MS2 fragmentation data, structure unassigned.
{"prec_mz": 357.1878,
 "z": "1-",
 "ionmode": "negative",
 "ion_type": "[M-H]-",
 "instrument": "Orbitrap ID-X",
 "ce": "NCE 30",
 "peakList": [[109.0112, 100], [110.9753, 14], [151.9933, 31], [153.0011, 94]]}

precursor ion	C22H29O2S-
fragments	153.0011 C7H5O2S-; 151.9933 C7H4O2S-; 109.0112 C6H5S-
formula	C22H30O2S
rdbe	8
groups	carboxylic acid; thioether; benzene ring; prenyl
name	Salirasib
smiles	CC(C)=CCCC(C)=CCCC(C)=CCSc1ccccc1C(=O)O
